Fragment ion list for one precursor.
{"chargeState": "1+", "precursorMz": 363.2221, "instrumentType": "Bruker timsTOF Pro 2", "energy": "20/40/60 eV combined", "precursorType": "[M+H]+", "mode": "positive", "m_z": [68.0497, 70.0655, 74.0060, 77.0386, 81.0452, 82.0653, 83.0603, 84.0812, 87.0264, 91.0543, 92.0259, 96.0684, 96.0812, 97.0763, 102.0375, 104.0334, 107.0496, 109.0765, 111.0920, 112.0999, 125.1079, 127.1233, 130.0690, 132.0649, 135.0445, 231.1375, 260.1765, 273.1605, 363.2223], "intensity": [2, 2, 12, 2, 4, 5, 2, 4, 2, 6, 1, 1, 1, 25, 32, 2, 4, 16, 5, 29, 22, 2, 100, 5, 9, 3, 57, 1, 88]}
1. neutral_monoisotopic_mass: 362.2140
2. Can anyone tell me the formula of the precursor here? C19H31N4OS+
3. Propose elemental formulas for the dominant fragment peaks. 260.1765 C15H22N3O+; 130.0690 C6H12NS+; 102.0375 C4H8NS+
4. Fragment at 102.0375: C4H8NS+
5. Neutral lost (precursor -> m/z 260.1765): C4H9NS
6. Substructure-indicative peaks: 91.0543 = benzyl/tropylium
7. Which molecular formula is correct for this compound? C19H30N4OS
8. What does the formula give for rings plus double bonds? 7
9. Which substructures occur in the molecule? amide; tertiary amine; thioether; benzene ring; piperazine
10. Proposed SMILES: c1cccc(CNC(=O)CN2CCN(CCN3CCSCC3)CC2)c1
